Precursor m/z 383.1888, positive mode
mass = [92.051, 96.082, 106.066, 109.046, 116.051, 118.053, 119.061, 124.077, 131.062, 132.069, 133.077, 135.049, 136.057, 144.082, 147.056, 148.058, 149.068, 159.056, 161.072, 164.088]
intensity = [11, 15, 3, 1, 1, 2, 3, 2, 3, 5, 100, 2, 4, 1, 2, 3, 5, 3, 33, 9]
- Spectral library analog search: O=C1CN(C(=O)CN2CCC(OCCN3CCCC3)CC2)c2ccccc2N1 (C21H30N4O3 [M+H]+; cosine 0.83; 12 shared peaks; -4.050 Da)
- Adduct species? [M+H]+
- Determine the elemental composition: C21H23FN4O2
- Sum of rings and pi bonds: 12
- Putative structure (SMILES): O=C1CN(C(=O)CN2CCC(Nc3ccc(F)cc3)CC2)c2ccccc2N1
- Assigned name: 4-(2-{4-[(4-fluorophenyl)amino]piperidin-1-yl}acetyl)-1,2,3,4-tetrahydroquinoxalin-2-one
- MS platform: Bruker timsTOF Pro 2
- CE: 60 eV
- Collision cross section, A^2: 197.2
